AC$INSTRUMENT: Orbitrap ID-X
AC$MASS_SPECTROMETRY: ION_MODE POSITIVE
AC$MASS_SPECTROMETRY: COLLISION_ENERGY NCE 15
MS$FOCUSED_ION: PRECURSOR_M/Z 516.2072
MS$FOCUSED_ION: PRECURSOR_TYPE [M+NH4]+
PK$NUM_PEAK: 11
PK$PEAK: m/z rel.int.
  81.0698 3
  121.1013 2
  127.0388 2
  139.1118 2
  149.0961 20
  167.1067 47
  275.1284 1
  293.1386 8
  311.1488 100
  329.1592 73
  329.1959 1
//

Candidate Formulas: C23H30O12 (-0.7 ppm), C12H32ClFN10O4S2 (+2.4 ppm), C27H29Cl2FN4 (-3.9 ppm), C23H29F6O3P (-5.0 ppm); 195 CHNOPSFCl formulas within 5 ppm
Formula: C23H30O12
Precursor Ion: C23H34NO12+
Fragments: 329.1592 C16H25O7+, 311.1488 C16H23O6+, 167.1067 C10H15O2+
Rdbe: 9
Np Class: Shikimates and Phenylpropanoids; Phenolic acids (C6-C1)
Groups: carboxylic acid, ester, phenol, alcohol, glycoside, benzene ring
Smiles: CC(C)(O)C1CC=C(C(=O)OCC2OC(Oc3c(O)cc(C(=O)O)cc3O)C(O)C(O)C2O)CC1
Main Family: Myrtaceae
